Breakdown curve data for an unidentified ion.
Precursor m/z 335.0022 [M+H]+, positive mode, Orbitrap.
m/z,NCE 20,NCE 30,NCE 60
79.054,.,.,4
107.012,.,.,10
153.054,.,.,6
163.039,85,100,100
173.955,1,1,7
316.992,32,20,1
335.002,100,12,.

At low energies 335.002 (C14H12BrN2O3+) dominates the spectrum; 163.039 (C9H7O3+) does so at high energies.
1. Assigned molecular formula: C14H11BrN2O3
2. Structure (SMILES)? O1CCOc2cc(C(=O)Nc3ccc(Br)cn3)ccc21
